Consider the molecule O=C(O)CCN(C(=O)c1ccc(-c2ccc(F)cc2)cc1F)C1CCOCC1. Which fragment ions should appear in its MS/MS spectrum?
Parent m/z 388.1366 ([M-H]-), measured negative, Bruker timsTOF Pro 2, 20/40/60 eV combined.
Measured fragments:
388.1382 <29> C21H20F2NO4-
316.1159 <67> C18H16F2NO2-
189.0524 <100> C12H7F2-
169.0459 <82> C12H6F-
143.0301 <3>
119.0303 <19>
